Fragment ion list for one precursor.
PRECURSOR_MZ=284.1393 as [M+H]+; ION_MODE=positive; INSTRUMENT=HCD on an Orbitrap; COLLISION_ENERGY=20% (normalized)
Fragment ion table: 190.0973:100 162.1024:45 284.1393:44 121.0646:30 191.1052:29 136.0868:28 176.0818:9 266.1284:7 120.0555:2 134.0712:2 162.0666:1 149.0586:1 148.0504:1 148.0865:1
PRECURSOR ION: C16H18N3O2+
FRAGMENTS: 191.1052 C10H13N3O+; 190.0973 C10H12N3O+; 162.1024 C9H12N3+; 136.0868 C7H10N3+; 121.0646 C8H9O+
FORMULA: C16H17N3O2
RDBE: 10
SMILES: CC(Oc1ccccc1)C(=O)Nc1nccnc1C1CC1
